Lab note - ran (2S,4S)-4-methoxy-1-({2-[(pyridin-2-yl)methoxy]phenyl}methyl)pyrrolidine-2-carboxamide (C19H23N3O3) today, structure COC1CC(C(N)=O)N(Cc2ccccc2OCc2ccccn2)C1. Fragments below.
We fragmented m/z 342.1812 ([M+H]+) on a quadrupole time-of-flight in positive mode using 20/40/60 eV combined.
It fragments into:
strong (>30%): 198.092 [C13H12NO+]
medium (5-30%): 92.050 [C6H6N+] 170.097 [C12H12N+] 183.069 [C12H9NO+] 265.134 [C17H17N2O+] 342.182 [C19H24N3O3+]
weak (<5%): 154.066 [C11H8N+] 196.076 [C13H10NO+]
CCS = 171.5
